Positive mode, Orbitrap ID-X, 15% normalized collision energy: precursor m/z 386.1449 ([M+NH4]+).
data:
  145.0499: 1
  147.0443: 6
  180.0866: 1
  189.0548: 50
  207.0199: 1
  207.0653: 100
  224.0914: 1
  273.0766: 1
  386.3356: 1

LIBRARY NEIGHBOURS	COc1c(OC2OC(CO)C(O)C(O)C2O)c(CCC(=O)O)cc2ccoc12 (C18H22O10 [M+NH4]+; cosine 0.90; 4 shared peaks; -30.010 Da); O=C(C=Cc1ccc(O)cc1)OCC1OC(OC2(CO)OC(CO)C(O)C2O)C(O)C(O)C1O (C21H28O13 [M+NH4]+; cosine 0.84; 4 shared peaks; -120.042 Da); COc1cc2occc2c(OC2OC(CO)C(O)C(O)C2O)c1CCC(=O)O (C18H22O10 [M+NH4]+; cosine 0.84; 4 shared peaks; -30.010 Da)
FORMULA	C17H20O9
PRECURSOR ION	C17H24NO9+
FRAGMENTS	207.0653 C11H11O4+; 189.0548 C11H9O3+; 147.0443 C9H7O2+
CLASS	Carbohydrates and carbohydrate conjugates
NP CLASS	Shikimates and Phenylpropanoids / Coumarins
SMILES	O=C(O)CCc1cc2ccoc2cc1OC1OC(CO)C(O)C(O)C1O
NAME	Cnidioside A
